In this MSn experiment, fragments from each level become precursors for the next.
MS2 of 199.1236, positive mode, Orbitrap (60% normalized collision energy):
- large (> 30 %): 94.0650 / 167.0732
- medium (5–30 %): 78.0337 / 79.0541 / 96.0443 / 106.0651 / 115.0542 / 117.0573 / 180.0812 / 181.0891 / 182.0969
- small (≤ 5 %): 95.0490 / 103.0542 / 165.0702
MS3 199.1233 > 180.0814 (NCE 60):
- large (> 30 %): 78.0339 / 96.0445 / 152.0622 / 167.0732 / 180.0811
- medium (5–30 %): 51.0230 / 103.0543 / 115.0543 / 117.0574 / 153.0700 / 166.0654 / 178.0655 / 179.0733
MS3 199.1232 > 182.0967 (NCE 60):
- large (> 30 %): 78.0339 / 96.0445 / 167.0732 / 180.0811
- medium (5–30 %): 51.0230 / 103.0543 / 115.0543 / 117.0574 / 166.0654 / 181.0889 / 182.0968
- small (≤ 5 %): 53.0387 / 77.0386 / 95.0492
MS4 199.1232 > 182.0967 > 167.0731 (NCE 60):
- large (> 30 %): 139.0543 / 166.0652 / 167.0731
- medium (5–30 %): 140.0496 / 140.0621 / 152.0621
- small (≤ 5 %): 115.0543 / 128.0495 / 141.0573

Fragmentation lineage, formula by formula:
C13H15N2+ -(H5N)-> C13H10N+
C13H15N2+ -(H3N)-> C13H12N+ -(CH3)-> C12H9N+
ADDUCT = [M+H]+
FORMULA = C13H14N2
SMILES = NC(Cc1ccccn1)c1ccccc1
NAME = Lanicemine
